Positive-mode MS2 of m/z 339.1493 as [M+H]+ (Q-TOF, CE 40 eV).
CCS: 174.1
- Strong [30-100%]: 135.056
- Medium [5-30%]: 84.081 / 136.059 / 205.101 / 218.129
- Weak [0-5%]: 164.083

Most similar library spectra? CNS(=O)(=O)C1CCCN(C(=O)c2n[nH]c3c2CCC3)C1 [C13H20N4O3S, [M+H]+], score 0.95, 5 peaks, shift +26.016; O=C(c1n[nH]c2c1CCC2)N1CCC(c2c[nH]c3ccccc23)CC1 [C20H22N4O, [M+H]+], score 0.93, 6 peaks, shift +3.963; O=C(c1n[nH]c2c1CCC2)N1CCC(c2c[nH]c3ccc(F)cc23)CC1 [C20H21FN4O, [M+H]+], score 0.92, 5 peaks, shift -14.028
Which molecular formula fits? C15H22N4O3S
Q: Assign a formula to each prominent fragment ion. 218.129 C12H16N3O+, 205.101 C8H17N2O2S+, 135.056 C7H7N2O+, 84.081 C5H10N+
Which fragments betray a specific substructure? 84.081 = tetrahydropyridinium (piperidine type)
Predicted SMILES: O=C(c1n[nH]c2c1CCC2)N1CCCC(N2CCCS2(=O)=O)C1
